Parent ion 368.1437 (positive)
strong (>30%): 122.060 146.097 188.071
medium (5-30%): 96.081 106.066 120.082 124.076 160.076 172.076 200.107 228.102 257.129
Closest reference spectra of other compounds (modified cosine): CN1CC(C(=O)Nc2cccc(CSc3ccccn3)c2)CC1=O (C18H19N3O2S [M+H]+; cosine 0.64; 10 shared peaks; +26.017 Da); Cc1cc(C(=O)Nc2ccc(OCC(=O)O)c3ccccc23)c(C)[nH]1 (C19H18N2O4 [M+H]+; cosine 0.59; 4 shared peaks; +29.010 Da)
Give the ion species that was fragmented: [M+H]+
Give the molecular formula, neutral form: C20H21N3O2S
Notes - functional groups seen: amide; lactam; thioether; benzene ring; pyridine
Tentative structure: O=C(Nc1cccc(CSc2ccccn2)c1)C1CC(=O)N(C2CC2)C1
Which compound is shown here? 1-cyclopropyl-5-oxo-N-{3-[(pyridin-2-ylsulfanyl)methyl]phenyl}pyrrolidine-3-carboxamide
MS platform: Bruker timsTOF Pro 2
Which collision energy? 40 eV
Collision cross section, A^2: 183.5
